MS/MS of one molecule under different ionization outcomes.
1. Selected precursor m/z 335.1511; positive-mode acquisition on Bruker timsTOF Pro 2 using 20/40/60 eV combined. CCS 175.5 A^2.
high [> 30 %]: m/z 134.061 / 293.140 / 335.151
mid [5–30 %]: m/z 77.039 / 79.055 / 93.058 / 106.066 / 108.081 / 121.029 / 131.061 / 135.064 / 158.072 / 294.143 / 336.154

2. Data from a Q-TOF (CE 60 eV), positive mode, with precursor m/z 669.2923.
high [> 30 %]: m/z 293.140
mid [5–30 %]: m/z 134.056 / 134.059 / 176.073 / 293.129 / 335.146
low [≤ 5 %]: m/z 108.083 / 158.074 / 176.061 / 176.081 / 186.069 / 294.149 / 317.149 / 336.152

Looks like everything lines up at 334.1438 from 335.1511 as [M+H]+, 334.1425 from 669.2923 as [2M+H]+ neutral.
Formula: C19H18N4O2
Fragments: from the [2M+H]+ precursor, 293.140 C17H17N4O+; 134.059 C8H8NO+
Smiles: CC(=O)N(C)c1ccc(C(=O)Nc2ccc(-c3cc[nH]n3)cc2)cc1
Name: 4-(N-methylacetamido)-N-[4-(1H-pyrazol-3-yl)phenyl]benzamide
